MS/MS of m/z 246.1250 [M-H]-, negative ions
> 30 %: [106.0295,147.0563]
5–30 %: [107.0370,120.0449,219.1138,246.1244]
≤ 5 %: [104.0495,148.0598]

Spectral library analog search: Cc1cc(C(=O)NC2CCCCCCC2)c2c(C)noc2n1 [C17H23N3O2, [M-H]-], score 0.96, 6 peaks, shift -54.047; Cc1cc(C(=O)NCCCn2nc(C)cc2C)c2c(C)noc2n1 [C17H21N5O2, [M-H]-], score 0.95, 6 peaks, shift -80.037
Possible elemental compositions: C13H17N3O2 (+0.8 ppm), C10H18FN3O3 (-3.8 ppm), C8H17F4N3O (+6.1 ppm), C12H22ClNO2 (-6.6 ppm); 6 CHNOPSFCl formulas within 10 ppm
Suggest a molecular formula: C13H17N3O2
Formula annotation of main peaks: 147.0563 C8H7N2O-
Groups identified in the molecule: amide, pyridine
Structure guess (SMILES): Cc1cc(C(=O)NCC(C)C)c2c(C)noc2n1
Which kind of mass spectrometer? Bruker timsTOF Pro 2
Which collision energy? 20 eV
CCS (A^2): 169.3
